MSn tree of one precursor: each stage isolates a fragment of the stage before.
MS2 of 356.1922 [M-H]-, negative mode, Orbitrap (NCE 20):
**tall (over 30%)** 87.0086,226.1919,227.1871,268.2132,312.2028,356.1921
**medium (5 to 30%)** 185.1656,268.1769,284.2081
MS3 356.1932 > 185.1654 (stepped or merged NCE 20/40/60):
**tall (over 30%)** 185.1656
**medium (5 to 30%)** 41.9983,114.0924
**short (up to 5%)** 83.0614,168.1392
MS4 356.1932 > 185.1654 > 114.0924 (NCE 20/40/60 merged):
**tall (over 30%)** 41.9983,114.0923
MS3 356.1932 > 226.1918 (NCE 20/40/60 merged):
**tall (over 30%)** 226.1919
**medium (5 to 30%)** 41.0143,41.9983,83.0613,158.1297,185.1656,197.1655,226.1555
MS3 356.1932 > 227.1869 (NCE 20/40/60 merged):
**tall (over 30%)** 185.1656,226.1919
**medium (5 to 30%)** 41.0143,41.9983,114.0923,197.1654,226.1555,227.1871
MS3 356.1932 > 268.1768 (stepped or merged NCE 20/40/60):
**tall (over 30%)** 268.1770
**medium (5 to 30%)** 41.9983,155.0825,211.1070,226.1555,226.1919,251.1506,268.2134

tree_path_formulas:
C15H26N5O5- -(C5H5N3O4)-> C10H21N2O- -(C4H9N)-> C6H12NO-
C15H26N5O5- -(C4H3NO4)-> C11H23N4O-
C15H26N5O5- -(C3H4O3)-> C12H22N5O2-
1. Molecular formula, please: C15H27N5O5
2. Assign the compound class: Oxirane carboxylic acids and derivatives
3. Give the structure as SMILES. CC(C)CC(NC(=O)C1OC1C(=O)O)C(=O)NCCCCN=C(N)N
4. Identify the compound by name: (2S,3S)-3-[[(2S)-1-(4-carbamimidamidobutylamino)-4-methyl-1-oxopentan-2-yl]carbamoyl]oxirane-2-carboxylic acid
